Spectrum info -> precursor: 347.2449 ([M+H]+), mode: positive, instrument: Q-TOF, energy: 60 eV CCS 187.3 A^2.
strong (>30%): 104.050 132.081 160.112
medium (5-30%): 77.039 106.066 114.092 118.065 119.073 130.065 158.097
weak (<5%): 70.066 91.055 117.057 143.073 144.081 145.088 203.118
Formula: C19H30N4O2
Groups: tertiary amine, aniline nitrogen, urea, benzene ring, piperidine, morpholine
Smiles: CN(CCN1CCOCC1)C(=O)NC1CCCN(c2ccccc2)C1
